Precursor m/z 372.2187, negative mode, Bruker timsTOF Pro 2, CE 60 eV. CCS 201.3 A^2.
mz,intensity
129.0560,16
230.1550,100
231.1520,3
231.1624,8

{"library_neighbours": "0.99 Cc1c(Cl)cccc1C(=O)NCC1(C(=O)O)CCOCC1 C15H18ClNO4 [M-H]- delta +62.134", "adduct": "[M-H]-", "neutral_mass": "373.2253", "formula": "C22H31NO4", "fragments": "230.1550 C15H20NO-, 129.0560 C6H9O3-", "smiles": "CC1(C)CCC(C)(C)c2cc(C(=O)NCC3(C(=O)O)CCOCC3)ccc21"}
